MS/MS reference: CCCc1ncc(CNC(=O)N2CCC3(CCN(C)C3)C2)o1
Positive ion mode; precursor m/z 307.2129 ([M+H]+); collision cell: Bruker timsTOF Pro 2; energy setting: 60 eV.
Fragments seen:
over 30%: 82.0292,96.0814,124.0760,167.1185. 5 to 30%: 79.0544,81.0702,108.0811,110.0963,112.0760,124.1119,127.0499.
Collision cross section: 171.2
